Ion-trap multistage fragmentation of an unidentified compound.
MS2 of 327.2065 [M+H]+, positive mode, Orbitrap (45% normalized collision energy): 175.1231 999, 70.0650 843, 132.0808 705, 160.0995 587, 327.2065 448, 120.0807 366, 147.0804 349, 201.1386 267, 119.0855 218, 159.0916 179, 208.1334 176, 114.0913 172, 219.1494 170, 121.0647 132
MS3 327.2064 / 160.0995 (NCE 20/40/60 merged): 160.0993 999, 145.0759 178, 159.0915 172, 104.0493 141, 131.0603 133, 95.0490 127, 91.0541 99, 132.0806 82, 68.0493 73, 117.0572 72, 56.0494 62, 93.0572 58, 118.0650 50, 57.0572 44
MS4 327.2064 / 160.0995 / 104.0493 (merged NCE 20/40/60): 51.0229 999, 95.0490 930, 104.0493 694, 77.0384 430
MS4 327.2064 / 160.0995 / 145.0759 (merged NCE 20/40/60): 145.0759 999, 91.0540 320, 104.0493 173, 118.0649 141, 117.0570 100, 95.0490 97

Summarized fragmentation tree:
C20H27N2O2+, minus C10H15O2 gives C10H12N2+, minus C3H6N gives C7H6N+
C20H27N2O2+, minus C10H15O2 gives C10H12N2+, minus CH3 gives C9H9N2+
1. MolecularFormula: C20H26N2O2
2. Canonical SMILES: O(CC(O)CN1CCN(c2ccccc2)CC1)c1ccc(C)cc1
